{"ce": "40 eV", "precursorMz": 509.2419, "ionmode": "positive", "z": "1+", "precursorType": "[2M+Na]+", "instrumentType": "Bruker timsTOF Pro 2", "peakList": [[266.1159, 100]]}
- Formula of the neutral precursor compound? C15H17NO2
- Fragment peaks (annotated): 266.1159 C15H17NNaO2+
